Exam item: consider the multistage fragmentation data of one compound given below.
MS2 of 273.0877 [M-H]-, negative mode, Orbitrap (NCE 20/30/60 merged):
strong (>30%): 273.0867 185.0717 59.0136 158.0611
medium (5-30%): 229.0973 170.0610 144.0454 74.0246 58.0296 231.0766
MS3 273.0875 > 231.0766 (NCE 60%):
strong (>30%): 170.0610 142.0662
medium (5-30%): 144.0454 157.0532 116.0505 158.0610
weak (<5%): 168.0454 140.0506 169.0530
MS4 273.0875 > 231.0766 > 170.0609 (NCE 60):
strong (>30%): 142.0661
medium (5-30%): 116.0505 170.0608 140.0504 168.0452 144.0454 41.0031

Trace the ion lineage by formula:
C14H13N2O4- -(C2H2O)-> C12H11N2O3- -(CH3NO2)-> C11H8NO-
Q: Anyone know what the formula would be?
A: C14H14N2O4
Q: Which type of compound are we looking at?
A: Amino acids, peptides, and analogues
Q: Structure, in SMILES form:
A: CC(=O)NC(Cc1c[nH]c2ccccc(=O)c12)C(=O)O
